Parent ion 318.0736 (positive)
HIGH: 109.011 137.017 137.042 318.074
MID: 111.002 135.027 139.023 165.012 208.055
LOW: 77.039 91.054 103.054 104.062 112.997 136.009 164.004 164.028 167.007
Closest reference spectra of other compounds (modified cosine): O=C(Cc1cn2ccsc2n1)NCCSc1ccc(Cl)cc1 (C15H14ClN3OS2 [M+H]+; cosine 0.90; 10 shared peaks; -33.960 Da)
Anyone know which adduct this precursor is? [M+H]+
Formula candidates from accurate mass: C17H10F3NO2 (-0.1 ppm), C15H15N3OS2 (+2.1 ppm), C14H11N3O6 (+4.9 ppm); 66 CHNOPSFCl formulas within 10 ppm
Suggest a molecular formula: C15H15N3OS2
What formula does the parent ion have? C15H16N3OS2+
What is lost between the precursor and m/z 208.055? C6H6S
Identify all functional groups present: amide, thioether, benzene ring, imidazole, thiazole
Candidate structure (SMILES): O=C(Cc1cn2ccsc2n1)NCCSc1ccccc1
MS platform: Bruker timsTOF Pro 2
Which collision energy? 20/40/60 eV combined
Collision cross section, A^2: 173.9
